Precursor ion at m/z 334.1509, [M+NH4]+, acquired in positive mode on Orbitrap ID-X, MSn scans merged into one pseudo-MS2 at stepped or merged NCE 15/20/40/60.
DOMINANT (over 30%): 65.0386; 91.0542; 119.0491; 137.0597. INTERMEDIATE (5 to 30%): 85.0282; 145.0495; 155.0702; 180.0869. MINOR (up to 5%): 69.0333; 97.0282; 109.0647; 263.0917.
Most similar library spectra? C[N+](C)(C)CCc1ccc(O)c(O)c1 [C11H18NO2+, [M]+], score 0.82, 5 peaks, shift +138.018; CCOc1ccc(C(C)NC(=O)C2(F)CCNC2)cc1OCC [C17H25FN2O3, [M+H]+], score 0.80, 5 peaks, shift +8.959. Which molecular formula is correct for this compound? C14H20O8. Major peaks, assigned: 155.0702 C8H11O3+, 145.0495 C6H9O4+, 137.0597 C8H9O2+, 119.0491 C8H7O+, 91.0542 C7H7+, 85.0282 C4H5O2+, 65.0386 C5H5+. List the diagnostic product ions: 91.0542 = benzyl/tropylium. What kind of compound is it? Carbohydrates and carbohydrate conjugates. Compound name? 2-Hydroxy-4-(2-hydroxyethyl)phenyl-beta-D-glucopyranoside. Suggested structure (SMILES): c1cc(CCO)cc(O)c1OC1OC(CO)C(O)C(O)C1O.
